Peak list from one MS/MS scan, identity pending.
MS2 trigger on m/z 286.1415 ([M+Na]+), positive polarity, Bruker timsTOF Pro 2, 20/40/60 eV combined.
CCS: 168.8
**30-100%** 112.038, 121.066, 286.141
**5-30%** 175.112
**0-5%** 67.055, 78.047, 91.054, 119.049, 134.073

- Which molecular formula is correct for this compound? C15H21NO3
- Predicted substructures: amide, methoxy, benzene ring
- 2D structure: COCC(=O)NC1(c2ccc(OC)cc2)CCCC1
